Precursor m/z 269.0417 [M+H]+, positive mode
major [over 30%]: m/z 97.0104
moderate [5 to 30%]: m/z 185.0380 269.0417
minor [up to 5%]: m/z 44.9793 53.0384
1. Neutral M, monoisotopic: 268.0340
2. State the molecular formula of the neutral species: C11H12N2O2S2
3. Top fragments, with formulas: 185.0380 C7H9N2O2S+, 97.0104 C5H5S+
4. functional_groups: ester; methoxy; thiophene; thiazole
5. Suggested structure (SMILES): COC(=O)c1sc(NCc2ccsc2)nc1C
6. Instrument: Orbitrap ID-X
7. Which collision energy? merged NCE 20/30/60
